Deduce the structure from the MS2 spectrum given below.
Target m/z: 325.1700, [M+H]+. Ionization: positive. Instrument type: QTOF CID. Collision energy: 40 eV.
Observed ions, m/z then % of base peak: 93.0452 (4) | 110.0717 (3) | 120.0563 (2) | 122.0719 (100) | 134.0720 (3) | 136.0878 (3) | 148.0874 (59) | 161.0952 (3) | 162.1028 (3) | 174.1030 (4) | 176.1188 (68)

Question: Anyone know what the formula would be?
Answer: C15H24N4O2S
Question: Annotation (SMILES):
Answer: Cc1cnc(N2CCC(S(=O)(=O)N3CCCCC3)CC2)nc1
